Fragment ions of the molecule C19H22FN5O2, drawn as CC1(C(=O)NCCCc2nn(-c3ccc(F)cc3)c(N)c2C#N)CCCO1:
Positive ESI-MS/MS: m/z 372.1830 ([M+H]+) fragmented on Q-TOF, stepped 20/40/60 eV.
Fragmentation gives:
Peak m/z	Relative intensity (%)	Ion
85.0650	98	C5H9O+
177.0828	4
243.1044	22	C13H12FN4+
260.1311	30	C13H15FN5+
372.1839	100	C19H23FN5O2+
Collision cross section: 191.9
